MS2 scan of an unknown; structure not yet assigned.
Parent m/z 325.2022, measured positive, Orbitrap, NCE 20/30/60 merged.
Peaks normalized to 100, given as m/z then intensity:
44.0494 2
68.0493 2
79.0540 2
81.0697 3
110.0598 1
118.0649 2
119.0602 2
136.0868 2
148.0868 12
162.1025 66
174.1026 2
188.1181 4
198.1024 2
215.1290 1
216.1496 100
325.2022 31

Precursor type [M+H]+; M(neutral) = 325.2022 - 1.0073 = 324.1949 Da.
12 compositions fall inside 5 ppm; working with C19H24N4O (-0.3 ppm; RDBE 10).
Candidate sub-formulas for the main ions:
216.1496 C13H18N3+, loss of C6H7NO
188.1181 C11H14N3+, loss of C8H11NO
162.1025 C9H12N3+, loss of C10H13NO
148.0868 C8H10N3+, loss of C11H15NO
81.0697 C6H9+, loss of C13H16N4O
Annotation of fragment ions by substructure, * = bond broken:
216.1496 *CC1CCCN(c2cc(C3CC3)ncn2)C1
188.1181 *CCCN(C*)c1cc(C2CC2)ncn1
The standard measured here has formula C19H24N4O and structure c1nc(C2CC2)cc(N2CCCC(COc3cccc(C)n3)C2)n1.
